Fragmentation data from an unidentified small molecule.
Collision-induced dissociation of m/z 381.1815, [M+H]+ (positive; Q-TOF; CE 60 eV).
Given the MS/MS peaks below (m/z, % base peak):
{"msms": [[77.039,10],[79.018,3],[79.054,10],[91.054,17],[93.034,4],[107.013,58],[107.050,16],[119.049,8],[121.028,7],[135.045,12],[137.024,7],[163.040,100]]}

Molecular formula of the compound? C22H24N2O4. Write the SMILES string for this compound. Cc1cccc(C(=O)N2CCCN(C(=O)c3cccc4c3OCCO4)CC2)c1.
